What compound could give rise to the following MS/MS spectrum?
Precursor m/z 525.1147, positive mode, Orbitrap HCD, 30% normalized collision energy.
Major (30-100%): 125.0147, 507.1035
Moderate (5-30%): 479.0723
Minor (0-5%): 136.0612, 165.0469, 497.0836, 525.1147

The [M+H]+ assignment implies a neutral mass of 525.1147 - 1.0073 = 524.1074 Da.
The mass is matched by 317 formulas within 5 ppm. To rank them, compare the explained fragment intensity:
C21H17ClN10O5 +0.4 ppm, 100%
C16H22F2N8O6S2 +0.5 ppm, 100%
C15H22Cl2F4N8O4 -0.6 ppm, 100%
C23H20ClF3N4O5 0.0 ppm, 98%
C23H20ClF3N4O5 and C21H17ClN10O5 tie on the fragments. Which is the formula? C23H20ClF3N4O5 (0.0 ppm, RDBE 14).
Observed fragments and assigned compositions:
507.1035 C23H19ClF3N4O4+, loss of water (H2O)
479.0723 C21H15ClF3N4O4+, loss of C2H6O
Fragment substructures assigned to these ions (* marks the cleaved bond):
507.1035 *CCCn1c(=O)c2c(nc(Oc3cccc(OC(F)(F)F)c3)n2Cc2ccc(Cl)cc2)n(C)c1=O
479.0723 *Cn1c(=O)c2c(nc(Oc3cccc(OC(F)(F)F)c3)n2Cc2ccc(Cl)cc2)n(C)c1=O
Which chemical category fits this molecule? Imidazopyrimidines / Purines and purine derivatives
Conclusion: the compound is Cn1c(=O)n(CCCO)c(=O)c2c1nc(Oc1cccc(OC(F)(F)F)c1)n2Cc1ccc(Cl)cc1, formula C23H20ClF3N4O5.
